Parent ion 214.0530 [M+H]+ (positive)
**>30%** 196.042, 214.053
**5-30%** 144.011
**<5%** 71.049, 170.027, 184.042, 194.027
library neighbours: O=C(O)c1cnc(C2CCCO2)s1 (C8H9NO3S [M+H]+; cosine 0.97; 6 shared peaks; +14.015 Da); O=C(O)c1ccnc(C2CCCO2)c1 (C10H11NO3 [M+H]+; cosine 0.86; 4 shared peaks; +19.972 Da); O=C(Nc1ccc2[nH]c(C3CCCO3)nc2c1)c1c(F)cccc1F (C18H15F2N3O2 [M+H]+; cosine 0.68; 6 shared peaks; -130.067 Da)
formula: C9H11NO3S
neutral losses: H2O (water) to 196.042, CH2O (formaldehyde) to 184.042
smiles: Cc1nc(C2CCCO2)sc1C(=O)O
instrument: Orbitrap ID-X
collision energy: NCE 20%
